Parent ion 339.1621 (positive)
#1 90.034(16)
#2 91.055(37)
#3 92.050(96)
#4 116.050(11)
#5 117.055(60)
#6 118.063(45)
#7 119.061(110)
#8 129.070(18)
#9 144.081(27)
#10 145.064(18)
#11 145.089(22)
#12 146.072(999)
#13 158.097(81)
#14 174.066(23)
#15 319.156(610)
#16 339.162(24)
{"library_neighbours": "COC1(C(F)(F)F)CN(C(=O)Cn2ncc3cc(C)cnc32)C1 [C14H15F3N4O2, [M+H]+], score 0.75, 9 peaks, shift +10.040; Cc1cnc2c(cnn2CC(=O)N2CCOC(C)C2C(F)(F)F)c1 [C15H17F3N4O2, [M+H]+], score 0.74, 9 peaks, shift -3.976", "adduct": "[M+H]+", "neutral_mass": "338.1543", "formula": "C19H19FN4O", "neutral_losses": "FH (hydrogen fluoride) to 319.156", "groups": "amide; benzene ring; pyridine; pyrrolidine; pyrazole", "smiles": "C1(F)(c2ccccc2)CCN(C(=O)Cn2ncc3cc(C)cnc32)C1", "name": "1-(3-fluoro-3-phenylpyrrolidin-1-yl)-2-{5-methyl-1H-pyrazolo[3,4-b]pyridin-1-yl}ethan-1-one", "instrument": "Bruker timsTOF Pro 2", "collision_energy": "20/40/60 eV combined", "ccs": "183.9"}
